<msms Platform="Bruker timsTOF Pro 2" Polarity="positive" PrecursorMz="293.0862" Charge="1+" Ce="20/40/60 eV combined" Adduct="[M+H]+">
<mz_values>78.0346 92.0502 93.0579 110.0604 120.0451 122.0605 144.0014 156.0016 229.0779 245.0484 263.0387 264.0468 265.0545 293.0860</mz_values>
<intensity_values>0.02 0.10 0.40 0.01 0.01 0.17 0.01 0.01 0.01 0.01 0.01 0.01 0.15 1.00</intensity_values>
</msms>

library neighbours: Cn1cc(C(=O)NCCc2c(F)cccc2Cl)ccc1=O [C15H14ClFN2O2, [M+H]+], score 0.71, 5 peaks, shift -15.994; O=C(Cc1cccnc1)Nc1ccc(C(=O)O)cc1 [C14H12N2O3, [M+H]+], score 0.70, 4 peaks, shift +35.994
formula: C15H14ClFN2O
fragments: 265.0545 C13H11ClFN2O+; 122.0605 C7H8NO+
neutral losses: C2H4 (ethylene) to 265.0545
name: N-(4-chloro-2-fluorophenyl)-N-ethyl-6-methylpyridine-3-carboxamide
smiles: CCN(C(=O)c1ccc(C)nc1)c1ccc(Cl)cc1F
